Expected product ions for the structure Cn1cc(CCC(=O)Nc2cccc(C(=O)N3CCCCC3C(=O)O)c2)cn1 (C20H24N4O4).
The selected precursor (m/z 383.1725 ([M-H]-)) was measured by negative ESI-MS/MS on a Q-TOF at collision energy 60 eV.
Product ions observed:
MAJOR [>30%]: 175.124 [C11H15N2-]	199.088 [C12H11N2O-]	203.120 [C12H15N2O-]
MODERATE [5-30%]: 92.051 [C6H6N-]	159.057 [C9H7N2O-]	201.104 [C12H13N2O-]	243.115 [C14H15N2O2-]
MINOR [<5%]: 91.042 [C6H5N-]	108.045 [C6H6NO-]	120.046 [C7H6NO-]	173.108 [C11H13N2-]	197.072 [C12H9N2O-]
